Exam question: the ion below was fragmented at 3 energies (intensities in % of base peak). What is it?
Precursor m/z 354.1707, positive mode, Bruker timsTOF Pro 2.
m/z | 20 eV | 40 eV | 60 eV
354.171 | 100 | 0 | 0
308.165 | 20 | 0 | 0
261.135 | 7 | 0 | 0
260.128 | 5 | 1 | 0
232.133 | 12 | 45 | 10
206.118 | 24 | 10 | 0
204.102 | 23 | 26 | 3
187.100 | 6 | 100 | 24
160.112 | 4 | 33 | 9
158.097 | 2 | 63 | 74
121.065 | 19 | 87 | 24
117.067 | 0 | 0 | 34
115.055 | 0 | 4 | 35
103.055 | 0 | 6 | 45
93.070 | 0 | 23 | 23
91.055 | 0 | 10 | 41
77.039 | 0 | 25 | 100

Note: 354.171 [C21H24NO4+] is the top peak at low CE, replaced by 77.039 [C6H5+] once the energy is high.
{"adduct": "[M+H]+", "fragments": "308.165 C20H22NO2+, 232.133 C14H18NO2+, 206.118 C12H16NO2+, 204.102 C12H14NO2+, 187.100 C12H13NO+, 160.112 C11H14N+, 158.097 C11H12N+, 121.065 C8H9O+", "formula": "C21H23NO4", "smiles": "CC(Oc1ccccc1)C(=O)N1CCC(C(=O)O)(c2ccccc2)CC1", "name": "1-(2-phenoxypropanoyl)-4-phenylpiperidine-4-carboxylic acid"}
